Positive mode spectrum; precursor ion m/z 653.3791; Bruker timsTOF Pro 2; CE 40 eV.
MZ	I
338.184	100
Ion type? [2M+Na]+. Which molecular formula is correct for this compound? C18H25N3O2.
